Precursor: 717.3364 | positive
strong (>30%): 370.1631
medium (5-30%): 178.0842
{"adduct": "[2M+Na]+", "formula": "C19H25NO5", "fragments": "370.1631 C19H25NNaO5+, 178.0842 C8H13NNaO2+", "groups": "carboxylic acid, amide, methoxy, benzene ring", "smiles": "COc1cccc(C(C)(CC(=O)O)NC(=O)C2CC23CCOCC3)c1", "instrument": "Bruker timsTOF Pro 2", "collision_energy": "40 eV", "ccs": "253.8"}
